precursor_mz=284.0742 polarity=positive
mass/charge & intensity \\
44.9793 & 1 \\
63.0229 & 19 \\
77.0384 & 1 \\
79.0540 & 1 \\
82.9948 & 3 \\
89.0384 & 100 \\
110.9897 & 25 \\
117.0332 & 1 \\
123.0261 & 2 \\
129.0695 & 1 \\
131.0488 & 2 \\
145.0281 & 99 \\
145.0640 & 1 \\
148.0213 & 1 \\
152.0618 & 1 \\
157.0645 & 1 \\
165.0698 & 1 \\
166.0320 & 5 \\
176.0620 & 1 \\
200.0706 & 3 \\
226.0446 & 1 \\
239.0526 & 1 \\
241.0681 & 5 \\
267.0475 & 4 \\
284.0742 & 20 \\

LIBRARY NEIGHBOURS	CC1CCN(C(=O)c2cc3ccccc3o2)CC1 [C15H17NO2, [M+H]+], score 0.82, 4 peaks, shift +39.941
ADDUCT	[M+H-H2O]+
NEUTRAL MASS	301.0773
FORMULA	C16H15NO3S
PRECURSOR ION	C16H14NO2S+
FRAGMENTS	267.0475 C16H11O2S+; 166.0320 C8H8NOS+; 145.0281 C9H5O2+; 110.9897 C5H3OS+; 89.0384 C7H5+
NEUTRAL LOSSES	H3N (ammonia) to 267.0475
GROUPS	amide; alcohol; benzene ring; furan; thiophene
SMILES	c1cccc2oc(C(=O)NCC(C)(O)c3cccs3)cc12
INSTRUMENT	Orbitrap ID-X, MSn scans merged into one pseudo-MS2
COLLISION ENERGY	merged NCE 20/30/40/60
